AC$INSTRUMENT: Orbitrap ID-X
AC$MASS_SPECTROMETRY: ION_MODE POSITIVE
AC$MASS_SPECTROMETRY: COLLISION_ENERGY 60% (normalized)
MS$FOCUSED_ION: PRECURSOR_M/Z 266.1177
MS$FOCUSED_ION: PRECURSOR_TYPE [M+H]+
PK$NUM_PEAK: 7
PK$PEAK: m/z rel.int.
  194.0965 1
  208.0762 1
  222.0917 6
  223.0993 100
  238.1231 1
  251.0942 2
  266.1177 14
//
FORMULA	C17H15NO2
FRAGMENTS	223.0993 C15H13NO+, 222.0917 C15H12NO+
RDBE	11
CLASS	Quinolines and derivatives / Phenylquinolines
SMILES	COc1ccc2c(-c3ccc(O)c(C)c3)ccnc2c1
